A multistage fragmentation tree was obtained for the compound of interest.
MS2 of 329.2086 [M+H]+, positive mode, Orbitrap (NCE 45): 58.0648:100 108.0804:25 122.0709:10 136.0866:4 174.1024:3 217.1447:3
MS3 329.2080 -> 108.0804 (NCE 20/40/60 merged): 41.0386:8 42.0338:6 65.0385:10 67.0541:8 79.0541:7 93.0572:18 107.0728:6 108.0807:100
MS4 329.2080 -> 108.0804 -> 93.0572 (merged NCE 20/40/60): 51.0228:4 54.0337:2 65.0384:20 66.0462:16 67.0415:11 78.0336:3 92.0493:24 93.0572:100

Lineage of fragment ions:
C17H25N6O+ -(C10H15N5O)-> C7H10N+ -(CH3)-> C6H7N+
- Predicted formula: C17H24N6O
- Which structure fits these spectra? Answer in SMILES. Cc1ccc(N2CC3CN(Cc4nc(C(C)C)no4)CC3C2)nn1
